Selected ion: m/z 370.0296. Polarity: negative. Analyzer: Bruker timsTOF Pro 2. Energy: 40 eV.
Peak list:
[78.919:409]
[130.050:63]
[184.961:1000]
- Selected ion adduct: [M-H]-
- Anyone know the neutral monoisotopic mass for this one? 371.0368
- Write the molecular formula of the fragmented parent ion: C15H17BrNO5-
- Interpreted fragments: 184.961 C7H6BrO-, 130.050 C5H8NO3-, 78.919 Br-
- The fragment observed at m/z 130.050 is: C5H8NO3-
- Which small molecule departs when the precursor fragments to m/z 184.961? C8H11NO4
- Is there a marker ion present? 78.919 = bromide
- Provide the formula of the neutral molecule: C15H18BrNO5
- Rings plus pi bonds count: 7
- Substructures: carboxylic acid; amide; benzene ring; morpholine; aryl bromide
- Top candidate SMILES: Cc1ccc(OC(C)C(=O)N2CCOC(C(=O)O)C2)c(Br)c1
- Library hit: 4-[2-(2-bromo-4-methylphenoxy)propanoyl]morpholine-2-carboxylic acid
